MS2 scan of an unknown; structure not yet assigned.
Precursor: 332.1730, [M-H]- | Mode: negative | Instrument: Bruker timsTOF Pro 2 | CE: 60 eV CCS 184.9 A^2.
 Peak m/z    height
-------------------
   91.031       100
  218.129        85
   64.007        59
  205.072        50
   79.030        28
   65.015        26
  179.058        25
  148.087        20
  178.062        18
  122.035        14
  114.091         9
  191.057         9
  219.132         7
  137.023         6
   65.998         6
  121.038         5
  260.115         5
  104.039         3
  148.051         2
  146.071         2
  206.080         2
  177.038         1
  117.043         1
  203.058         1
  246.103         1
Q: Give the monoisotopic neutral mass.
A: 333.1801
Q: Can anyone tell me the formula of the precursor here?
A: C16H22N5O3-
Q: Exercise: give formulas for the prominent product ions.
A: 205.072 C9H9N4O2-, 191.057 C8H7N4O2-, 179.058 C7H7N4O2-, 178.062 C8H8N3O2-, 148.087 C8H10N3-, 122.035 C5H4N3O-, 114.091 C6H12NO-, 91.031 C5H3N2-
Q: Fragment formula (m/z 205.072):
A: C9H9N4O2-
Q: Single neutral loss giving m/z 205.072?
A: C7H13NO
Q: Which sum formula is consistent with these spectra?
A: C16H23N5O3
Q: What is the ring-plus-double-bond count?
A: 8
Q: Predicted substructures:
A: amide; aniline nitrogen; nitrile; piperidine; pyrimidine
Q: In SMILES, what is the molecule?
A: CC(C)C(=O)N1CCC(Nc2c(C#N)c(=O)n(C)c(=O)n2C)CC1
